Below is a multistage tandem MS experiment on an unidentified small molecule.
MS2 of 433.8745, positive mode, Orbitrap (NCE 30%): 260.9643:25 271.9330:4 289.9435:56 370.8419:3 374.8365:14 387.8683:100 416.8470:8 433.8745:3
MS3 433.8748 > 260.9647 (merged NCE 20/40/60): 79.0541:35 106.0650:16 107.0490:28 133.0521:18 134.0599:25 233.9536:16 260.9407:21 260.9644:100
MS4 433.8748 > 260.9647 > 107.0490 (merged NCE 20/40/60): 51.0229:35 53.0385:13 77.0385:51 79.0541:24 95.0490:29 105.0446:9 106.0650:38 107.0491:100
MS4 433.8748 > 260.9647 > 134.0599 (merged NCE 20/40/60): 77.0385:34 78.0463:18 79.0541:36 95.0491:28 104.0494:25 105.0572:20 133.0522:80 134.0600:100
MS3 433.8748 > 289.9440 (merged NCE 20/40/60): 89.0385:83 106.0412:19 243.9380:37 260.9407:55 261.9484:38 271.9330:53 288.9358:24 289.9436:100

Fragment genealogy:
C9H10I2NO3+ -(CH2IO2)-> C8H8INO+ -(I)-> C8H8NO+
C9H10I2NO3+ -(H3IN)-> C9H7IO3+
ADDUCT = [M+H]+
FORMULA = C9H9I2NO3
CLASS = Organic acids and derivatives > Carboxylic acids and derivatives
NP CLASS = Amino acids and Peptides > Small peptides
SMILES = NC(Cc1cc(I)c(O)c(I)c1)C(=O)O
NAME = 3,5-Diiodo-L-tyrosine
MAIN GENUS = Homo
